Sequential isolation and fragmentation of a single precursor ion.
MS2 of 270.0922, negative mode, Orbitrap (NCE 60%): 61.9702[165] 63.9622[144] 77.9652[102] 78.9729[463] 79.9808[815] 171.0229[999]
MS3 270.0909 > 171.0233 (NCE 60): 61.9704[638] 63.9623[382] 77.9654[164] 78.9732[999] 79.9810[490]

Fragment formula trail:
C11H16N3O3S- -(C5H9NO)-> C6H7N2O2S-
1. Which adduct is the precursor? [M-H]-
2. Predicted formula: C11H17N3O3S
3. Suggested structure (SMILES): CCCCNC(=O)NS(=O)(=O)c1ccc(N)cc1
4. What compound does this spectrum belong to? Carbutamide
